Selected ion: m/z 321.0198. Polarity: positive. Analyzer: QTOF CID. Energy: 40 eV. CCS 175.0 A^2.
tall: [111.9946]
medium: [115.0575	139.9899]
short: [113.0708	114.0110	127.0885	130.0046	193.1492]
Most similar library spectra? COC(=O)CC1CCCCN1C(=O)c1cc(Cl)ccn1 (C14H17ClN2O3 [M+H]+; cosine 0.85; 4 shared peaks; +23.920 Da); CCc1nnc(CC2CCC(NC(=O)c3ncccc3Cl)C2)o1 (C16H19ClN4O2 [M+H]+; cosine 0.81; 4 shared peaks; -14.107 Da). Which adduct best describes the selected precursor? [M+H-NH3]+. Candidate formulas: C15H13Cl2N3O2 (+1.8 ppm), C10H15ClF3NO4S (+8.4 ppm), C15H16NO2PS2 (+9.1 ppm); 106 CHNOPSFCl formulas within 10 ppm. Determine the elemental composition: C15H13Cl2N3O2. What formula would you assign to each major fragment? 139.9899 C6H3ClNO+; 114.0110 C5H5ClN+; 111.9946 C5H3ClN+. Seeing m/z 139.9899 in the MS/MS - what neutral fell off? C9H8ClNO. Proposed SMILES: C(=O)(NC(C)(C(N)=O)c1cccc(Cl)c1)c1ncccc1Cl.
